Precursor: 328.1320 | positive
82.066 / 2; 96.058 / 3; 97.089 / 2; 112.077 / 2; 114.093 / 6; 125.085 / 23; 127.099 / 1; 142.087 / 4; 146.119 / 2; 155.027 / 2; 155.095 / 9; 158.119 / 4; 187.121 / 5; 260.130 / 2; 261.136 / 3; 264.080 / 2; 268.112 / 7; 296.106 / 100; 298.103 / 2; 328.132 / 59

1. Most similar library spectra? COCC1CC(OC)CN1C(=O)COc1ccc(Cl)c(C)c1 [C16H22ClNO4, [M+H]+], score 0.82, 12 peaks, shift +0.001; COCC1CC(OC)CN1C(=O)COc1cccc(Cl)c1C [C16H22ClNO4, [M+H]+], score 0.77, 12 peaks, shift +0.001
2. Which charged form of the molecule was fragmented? [M+H]+
3. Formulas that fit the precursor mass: C11H19F2N3O6 (+1.6 ppm), C15H22FN3S2 (+2.5 ppm), C16H22ClNO4 (+3.0 ppm), C10H14F5N7 (+5.0 ppm), C9H18F5N3O4 (+9.1 ppm); 49 CHNOPSFCl formulas within 10 ppm
4. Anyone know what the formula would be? C16H22ClNO4
5. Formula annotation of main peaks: 296.106 C15H19ClNO3+; 155.095 C8H13NO2+; 125.085 C7H11NO+
6. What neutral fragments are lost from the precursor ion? CH4O (methanol) to 296.106
7. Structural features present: amide; methoxy; benzene ring; pyrrolidine; aryl chloride
8. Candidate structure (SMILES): O=C(COc1ccc(Cl)cc1C)N1CC(OC)CC1COC
9. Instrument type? Bruker timsTOF Pro 2
10. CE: 20 eV
11. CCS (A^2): 176.9
